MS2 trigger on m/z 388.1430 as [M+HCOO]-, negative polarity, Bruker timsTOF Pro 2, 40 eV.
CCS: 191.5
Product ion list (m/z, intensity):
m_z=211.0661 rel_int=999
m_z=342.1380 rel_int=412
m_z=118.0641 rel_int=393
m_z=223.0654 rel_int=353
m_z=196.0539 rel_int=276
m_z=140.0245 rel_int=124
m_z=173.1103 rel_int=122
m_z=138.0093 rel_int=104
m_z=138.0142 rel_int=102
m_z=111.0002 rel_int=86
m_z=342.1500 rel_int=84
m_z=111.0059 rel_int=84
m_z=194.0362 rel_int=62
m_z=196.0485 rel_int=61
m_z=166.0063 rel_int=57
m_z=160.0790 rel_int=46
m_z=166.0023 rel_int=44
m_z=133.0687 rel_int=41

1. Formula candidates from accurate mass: C19H22ClN3O (-1.0 ppm), C20H17N5O (+4.3 ppm), C12H18F5N5O (+4.8 ppm), C9H19F2N7O5 (+9.4 ppm); 48 CHNOPSFCl formulas within 10 ppm
2. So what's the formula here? C19H22ClN3O
3. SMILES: CC(C(=O)NCc1ccc(Cl)cc1)N1CCC(c2cccnc2)C1
